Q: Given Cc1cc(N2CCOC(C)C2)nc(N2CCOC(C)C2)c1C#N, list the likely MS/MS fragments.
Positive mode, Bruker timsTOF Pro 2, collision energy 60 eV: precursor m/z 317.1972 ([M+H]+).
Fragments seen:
173.083[100]
172.087[99]
199.099[95]
131.061[82]
187.099[80]
186.100[79]
158.072[74]
185.087[73]
157.067[73]
159.081[62]
171.082[58]
160.089[56]
